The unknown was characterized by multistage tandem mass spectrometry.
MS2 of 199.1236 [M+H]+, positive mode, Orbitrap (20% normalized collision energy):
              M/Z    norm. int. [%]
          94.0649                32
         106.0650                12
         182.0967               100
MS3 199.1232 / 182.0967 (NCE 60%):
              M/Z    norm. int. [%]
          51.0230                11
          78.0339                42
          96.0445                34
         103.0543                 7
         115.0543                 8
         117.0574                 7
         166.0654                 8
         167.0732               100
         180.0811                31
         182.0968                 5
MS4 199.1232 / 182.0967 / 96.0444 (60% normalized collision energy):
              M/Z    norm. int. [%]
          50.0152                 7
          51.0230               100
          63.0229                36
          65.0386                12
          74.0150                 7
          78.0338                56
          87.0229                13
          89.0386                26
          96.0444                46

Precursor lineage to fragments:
C13H15N2+, minus H3N gives C13H12N+
Q: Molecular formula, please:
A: C13H14N2
Q: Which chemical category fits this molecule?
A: Amines
Q: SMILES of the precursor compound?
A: NC(Cc1ccccn1)c1ccccc1
Q: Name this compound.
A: Lanicemine
